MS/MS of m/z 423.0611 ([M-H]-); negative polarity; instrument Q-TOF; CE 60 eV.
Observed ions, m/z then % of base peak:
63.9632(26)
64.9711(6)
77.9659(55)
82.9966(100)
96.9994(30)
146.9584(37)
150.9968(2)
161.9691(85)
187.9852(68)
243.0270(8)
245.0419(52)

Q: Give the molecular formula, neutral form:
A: C19H21ClN2O3S2
Q: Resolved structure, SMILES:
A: O=C(N1CCC(NS(=O)(=O)c2cccs2)CC1)C1(c2ccc(Cl)cc2)CC1
